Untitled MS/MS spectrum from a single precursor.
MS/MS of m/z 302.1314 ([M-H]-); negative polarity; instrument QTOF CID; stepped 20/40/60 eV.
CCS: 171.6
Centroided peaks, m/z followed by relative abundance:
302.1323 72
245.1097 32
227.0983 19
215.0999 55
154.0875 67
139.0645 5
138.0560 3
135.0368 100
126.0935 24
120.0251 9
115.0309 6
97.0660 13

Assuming [M-H]-, subtracting the adduct gives 302.1314 + 1.0073 = 303.1387 Da for the neutral.
Formula: C16H18FN3O2, +1.2 ppm, RDBE 9 (one of 28 candidates at 10 ppm).
Going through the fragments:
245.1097 C14H14FN2O-, loss of C2H3NO
215.0999 C13H12FN2-, loss of C3H5NO2
154.0875 C8H12NO2-, loss of C8H5FN2
135.0368 C7H4FN2-, loss of C9H13NO2
126.0935 C7H12NO-, loss of C9H5FN2O
Substructures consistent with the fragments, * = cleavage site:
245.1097 *C12CCOCC1CN(c1cccc(F)c1C#N)C2
135.0368 *N(*)c1cccc(F)c1C#N
126.0935 *N1CC2COCCC2(*)C1
Compound: CNC(=O)C12CCOCC1CN(c1cccc(F)c1C#N)C2; Formula: C16H18FN3O2
